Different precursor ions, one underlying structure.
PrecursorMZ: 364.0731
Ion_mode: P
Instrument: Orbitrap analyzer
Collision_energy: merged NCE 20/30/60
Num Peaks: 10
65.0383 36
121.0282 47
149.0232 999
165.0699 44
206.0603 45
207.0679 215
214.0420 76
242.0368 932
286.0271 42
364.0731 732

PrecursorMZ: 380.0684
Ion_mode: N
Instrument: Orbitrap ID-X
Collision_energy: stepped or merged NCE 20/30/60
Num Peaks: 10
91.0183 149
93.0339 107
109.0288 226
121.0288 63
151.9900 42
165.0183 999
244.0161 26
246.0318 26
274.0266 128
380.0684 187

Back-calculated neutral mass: 381.0764 from 364.0731 as [M+H-H2O]+, 381.0757 from 380.0684 as [M-H]-.
- Chemical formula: C21H16ClNO4
- Main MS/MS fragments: from the [M+H-H2O]+ precursor, 242.0368 C14H9ClNO+; 214.0420 C13H9ClN+; 207.0679 C14H9NO+; 149.0232 C8H5O3+; 121.0282 C7H5O2+
- Elucidated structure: O=C(Nc1ccc(Cl)cc1C(O)c1ccccc1)c1ccc2c(c1)OCO2
- What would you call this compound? N-{4-chloro-2-[hydroxy(phenyl)methyl]phenyl}-1,3-benzodioxole-5-carboxamide
